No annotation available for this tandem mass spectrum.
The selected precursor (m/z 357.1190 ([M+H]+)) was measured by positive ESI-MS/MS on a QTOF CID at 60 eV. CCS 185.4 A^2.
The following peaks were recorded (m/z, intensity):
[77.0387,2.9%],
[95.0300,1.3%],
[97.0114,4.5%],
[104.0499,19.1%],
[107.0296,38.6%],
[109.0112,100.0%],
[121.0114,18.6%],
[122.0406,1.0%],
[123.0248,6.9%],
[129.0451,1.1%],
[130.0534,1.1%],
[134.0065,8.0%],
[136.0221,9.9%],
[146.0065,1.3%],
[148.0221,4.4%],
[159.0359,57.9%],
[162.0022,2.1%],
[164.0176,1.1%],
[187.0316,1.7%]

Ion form [M+H]+; neutral M computed as 357.1190 - 1.0073 = 356.1117.
At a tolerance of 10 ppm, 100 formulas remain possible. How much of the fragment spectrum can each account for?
C15H18F2N4O2S -0.4 ppm, 100%
C16H22FN2O2PS -1.8 ppm, 100%
C12H16F4N4O4 +2.7 ppm, 100%
C18H17FN4OS +2.8 ppm, 100%
C12H19F3N4O3S -3.6 ppm, 100%
The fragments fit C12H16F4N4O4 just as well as C18H17FN4OS, but the true formula is C18H17FN4OS (+2.8 ppm, RDBE 12).
Product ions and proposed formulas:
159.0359 C9H4FN2+, loss of C9H14N2OS
136.0221 C7H6NS+, loss of C11H12FN3O
109.0112 C6H5S+, loss of C12H13FN4O
These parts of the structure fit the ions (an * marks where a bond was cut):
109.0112 *CC(*)c1cccs1
Final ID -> CN(C)C(CNc1oc(-c2ccccc2F)nc1C#N)c1cccs1 | C18H17FN4OS
